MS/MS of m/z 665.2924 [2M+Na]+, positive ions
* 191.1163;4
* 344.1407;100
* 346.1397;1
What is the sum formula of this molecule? C16H23N3O2S. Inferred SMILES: O=C(NCCc1ccsc1)N1CCCN(C(=O)C2CC2)CC1. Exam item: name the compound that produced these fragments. 4-cyclopropanecarbonyl-N-[2-(thiophen-3-yl)ethyl]-1,4-diazepane-1-carboxamide. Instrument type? Bruker timsTOF Pro 2. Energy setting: 60 eV. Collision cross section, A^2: 249.1.
